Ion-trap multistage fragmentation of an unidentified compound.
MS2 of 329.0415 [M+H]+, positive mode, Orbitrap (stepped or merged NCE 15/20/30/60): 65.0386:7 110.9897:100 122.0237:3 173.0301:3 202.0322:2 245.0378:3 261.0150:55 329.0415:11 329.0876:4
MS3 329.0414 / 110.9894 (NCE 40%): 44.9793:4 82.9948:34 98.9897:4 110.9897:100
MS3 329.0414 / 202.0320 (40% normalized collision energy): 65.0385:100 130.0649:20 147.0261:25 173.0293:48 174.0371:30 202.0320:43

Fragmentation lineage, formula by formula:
C16H13N2O2S2+, minus C11H10N2OS gives C5H3OS+
C16H13N2O2S2+, minus C5H5NOS gives C11H8NOS+
{"formula": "C16H12N2O2S2", "smiles": "O=C(c1cccs1)N1N=C(c2cccs2)CC1c1ccco1"}
